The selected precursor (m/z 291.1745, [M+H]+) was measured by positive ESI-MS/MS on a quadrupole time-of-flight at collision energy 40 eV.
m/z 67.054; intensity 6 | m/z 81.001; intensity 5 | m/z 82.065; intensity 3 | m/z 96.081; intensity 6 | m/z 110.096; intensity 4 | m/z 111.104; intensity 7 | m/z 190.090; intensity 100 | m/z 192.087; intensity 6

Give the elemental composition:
C13H26N2O3S
Looking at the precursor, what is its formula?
C13H27N2O3S+
Top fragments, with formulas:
190.090 C8H16NO2S+; 111.104 C7H13N+; 110.096 C7H12N+; 96.081 C6H10N+; 81.001 CH5O2S+; 67.054 C5H7+
Tentative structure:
CN(CC(=O)NC(C)(C)C)C1CCCC1S(C)(=O)=O
Annotated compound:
N-tert-butyl-2-[(2-methanesulfonylcyclopentyl)(methyl)amino]acetamide
